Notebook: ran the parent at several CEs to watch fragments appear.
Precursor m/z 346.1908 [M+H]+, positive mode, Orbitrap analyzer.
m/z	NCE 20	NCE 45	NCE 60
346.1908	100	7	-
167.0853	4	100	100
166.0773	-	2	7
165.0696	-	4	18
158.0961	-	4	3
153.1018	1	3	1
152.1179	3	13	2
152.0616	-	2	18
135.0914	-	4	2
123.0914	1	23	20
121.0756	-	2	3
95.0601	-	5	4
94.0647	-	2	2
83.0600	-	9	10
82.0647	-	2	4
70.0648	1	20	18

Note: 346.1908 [C22H24N3O+] is the top peak at low CE, replaced by 167.0853 [C13H11+] once the energy is high.
- Label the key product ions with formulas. 167.0853 C13H11+; 165.0696 C13H9+; 152.1179 C8H14N3+; 123.0914 C7H11N2+; 83.0600 C4H7N2+; 70.0648 C4H8N+
- Candidate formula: C22H23N3O
- SMILES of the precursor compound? Cc1nccn1CC1CN(C(=O)C(c2ccccc2)c2ccccc2)C1
- Chemical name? 1-{3-[(2-methyl-1H-imidazol-1-yl)methyl]azetidin-1-yl}-2,2-diphenylethan-1-one
